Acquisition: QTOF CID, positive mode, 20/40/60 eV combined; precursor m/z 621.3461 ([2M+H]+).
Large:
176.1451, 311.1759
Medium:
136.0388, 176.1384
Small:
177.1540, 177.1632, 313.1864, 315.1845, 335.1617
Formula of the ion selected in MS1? C38H45N4O4+. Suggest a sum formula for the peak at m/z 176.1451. C12H18N+. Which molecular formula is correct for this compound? C19H22N2O2. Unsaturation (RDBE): 10. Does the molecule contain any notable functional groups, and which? amide; benzene ring; pyridine. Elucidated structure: Cc1cc(=O)c(C(=O)N2CCc3cc(C(C)(C)C)ccc32)c[nH]1.
